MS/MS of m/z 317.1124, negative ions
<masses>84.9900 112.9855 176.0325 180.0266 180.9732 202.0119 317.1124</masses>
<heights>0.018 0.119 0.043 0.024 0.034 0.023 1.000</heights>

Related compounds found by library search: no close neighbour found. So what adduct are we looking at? [M-H]-. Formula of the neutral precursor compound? C14H17F3N2O3. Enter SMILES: C1CN(C(=O)Nc2ccc(OC(F)(F)F)cc2)CCC1(C)O. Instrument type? Orbitrap ID-X. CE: NCE 20%.
